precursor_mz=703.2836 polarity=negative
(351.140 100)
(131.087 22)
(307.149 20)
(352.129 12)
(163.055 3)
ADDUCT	[2M-H]-
FORMULA	C17H24N2O4S
PRECURSOR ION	C34H47N4O8S2-
SMILES	Cc1cccc(C2CN(S(=O)(=O)N(C)CC3CC3)CC2C(=O)O)c1
NAME	rac-(3R,4S)-1-[(cyclopropylmethyl)(methyl)sulfamoyl]-4-(3-methylphenyl)pyrrolidine-3-carboxylic acid
INSTRUMENT	Bruker timsTOF Pro 2
COLLISION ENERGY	stepped 20/40/60 eV
CCS	258.6
